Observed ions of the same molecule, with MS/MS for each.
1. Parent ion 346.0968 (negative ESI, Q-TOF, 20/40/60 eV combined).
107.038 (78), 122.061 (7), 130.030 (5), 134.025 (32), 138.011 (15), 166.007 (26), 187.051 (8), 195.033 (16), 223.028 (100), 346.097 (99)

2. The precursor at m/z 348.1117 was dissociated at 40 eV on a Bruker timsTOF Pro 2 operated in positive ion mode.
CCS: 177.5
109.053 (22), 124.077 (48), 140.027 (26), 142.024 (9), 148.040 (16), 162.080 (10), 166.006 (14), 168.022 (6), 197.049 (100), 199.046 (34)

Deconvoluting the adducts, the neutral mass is 347.1041 from 346.0968 as [M-H]-; 347.1044 from 348.1117 as [M+H]+.
{"formula": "C17H18ClN3O3", "fragments": "from the [M+H]+ precursor, 197.049 C9H10ClN2O+; 166.006 C8H5ClNO+; 148.040 C8H6NO2+; 140.027 C7H7ClN+; 124.077 C7H10NO+", "smiles": "CNC(=O)c1ccc(Cl)c(NCC(=O)Nc2ccccc2OC)c1"}
